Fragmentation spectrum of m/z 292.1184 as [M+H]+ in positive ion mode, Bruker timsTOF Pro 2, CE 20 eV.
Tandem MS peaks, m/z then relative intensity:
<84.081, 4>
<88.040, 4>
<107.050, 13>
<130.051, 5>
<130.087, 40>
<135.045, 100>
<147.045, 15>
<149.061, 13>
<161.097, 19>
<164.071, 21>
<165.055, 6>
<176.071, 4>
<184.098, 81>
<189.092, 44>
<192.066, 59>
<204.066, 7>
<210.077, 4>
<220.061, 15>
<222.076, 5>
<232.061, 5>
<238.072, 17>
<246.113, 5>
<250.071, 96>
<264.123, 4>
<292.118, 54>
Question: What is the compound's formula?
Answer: C15H17NO5
Question: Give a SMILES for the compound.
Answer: O=C(O)CN(CC1CC1)C(=O)C1COc2ccccc2O1
